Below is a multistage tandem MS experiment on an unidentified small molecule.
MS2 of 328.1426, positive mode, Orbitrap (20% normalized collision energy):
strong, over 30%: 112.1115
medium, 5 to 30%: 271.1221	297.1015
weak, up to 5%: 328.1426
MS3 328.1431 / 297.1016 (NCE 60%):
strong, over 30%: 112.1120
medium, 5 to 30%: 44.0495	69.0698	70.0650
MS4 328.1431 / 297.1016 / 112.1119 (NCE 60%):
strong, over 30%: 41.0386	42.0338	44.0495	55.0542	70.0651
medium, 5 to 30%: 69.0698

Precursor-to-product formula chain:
C13H22N5O3S+, minus CH5N gives C12H17N4O3S+, minus C5H3N3O3S gives C7H14N+
Note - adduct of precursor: [M+H]+
Which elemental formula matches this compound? C13H21N5O3S
Structure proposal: C1CN(Cc2nnc(SCC(=O)NC(=O)NC)o2)CCC1C
